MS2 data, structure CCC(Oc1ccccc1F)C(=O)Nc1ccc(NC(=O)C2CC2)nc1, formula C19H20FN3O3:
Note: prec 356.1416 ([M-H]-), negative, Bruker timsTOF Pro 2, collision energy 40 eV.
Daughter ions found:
270.107 16 C15H13FN3O-
266.095 4
250.097 2 C15H12N3O-
244.109 3 C13H14N3O2-
202.076 6
201.103 3
201.072 3
198.066 3 C11H8N3O-
182.071 5 C11H8N3-
177.066 4 C9H9N2O2-
176.083 15 C9H10N3O-
111.025 100 C6H4FO-
107.049 2 C7H7O-
91.019 3 C6H3O-
